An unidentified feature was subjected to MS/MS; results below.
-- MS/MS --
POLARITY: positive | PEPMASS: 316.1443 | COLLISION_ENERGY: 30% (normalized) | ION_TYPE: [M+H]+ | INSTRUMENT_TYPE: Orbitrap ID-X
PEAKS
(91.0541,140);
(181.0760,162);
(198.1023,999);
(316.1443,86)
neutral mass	315.1372
precursor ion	C20H18N3O+
fragments	198.1023 C12H12N3+, 181.0760 C12H9N2+, 91.0541 C7H7+
diagnostic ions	91.0541 = benzyl/tropylium
formula	C20H17N3O
rdbe	14
groups	amide; benzene ring; pyridine
smiles	O=C(Cc1ccccc1)NN=C(c1ccccc1)c1cccnc1
